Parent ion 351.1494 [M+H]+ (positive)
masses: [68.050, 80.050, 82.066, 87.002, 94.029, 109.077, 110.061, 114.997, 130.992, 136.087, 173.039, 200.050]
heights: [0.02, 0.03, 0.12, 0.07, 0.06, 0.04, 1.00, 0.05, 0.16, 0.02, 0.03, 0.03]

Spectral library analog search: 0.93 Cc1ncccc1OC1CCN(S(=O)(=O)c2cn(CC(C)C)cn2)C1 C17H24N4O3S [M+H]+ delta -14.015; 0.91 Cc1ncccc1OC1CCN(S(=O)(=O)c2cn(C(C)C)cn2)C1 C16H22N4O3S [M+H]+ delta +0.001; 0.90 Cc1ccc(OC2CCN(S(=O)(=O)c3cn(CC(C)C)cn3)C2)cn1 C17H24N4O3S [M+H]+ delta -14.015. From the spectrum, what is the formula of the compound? C16H22N4O3S. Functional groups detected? sulfonamide, pyridine, pyrrolidine, imidazole. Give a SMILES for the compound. Cc1ccc(OC2CCN(S(=O)(=O)c3cn(C(C)C)cn3)C2)cn1. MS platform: Bruker timsTOF Pro 2. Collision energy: 60 eV. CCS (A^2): 177.7.
